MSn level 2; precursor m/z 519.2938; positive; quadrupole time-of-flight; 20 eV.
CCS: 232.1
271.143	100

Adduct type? [2M+Na]+
Give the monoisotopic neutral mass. 248.1525
Assigned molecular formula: C14H20N2O2
